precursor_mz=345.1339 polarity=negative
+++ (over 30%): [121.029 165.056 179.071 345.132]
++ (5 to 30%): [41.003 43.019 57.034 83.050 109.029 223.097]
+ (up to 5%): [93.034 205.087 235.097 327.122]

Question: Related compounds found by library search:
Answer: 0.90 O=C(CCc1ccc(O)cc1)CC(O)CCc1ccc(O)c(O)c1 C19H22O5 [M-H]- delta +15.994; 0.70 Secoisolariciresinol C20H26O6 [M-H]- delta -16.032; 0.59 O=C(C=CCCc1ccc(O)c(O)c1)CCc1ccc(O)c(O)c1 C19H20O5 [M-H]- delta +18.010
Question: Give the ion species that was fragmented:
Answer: [M-H]-
Question: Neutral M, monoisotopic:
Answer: 346.1416
Question: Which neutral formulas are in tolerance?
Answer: C19H22O6 (-1.3 ppm), C12H25ClF2N4OS (+1.8 ppm), C12H27FN2O4S2 (+4.5 ppm); 36 CHNOPSFCl formulas within 5 ppm
Question: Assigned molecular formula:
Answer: C19H22O6
Question: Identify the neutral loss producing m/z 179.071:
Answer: C9H10O3
Question: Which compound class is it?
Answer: Diarylheptanoids / Linear diarylheptanoids
Question: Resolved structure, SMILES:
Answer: O=C(CCc1ccc(O)c(O)c1)CCC(O)Cc1ccc(O)c(O)c1
Question: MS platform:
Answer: Orbitrap ID-X
Question: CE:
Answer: NCE 20/30/60 merged
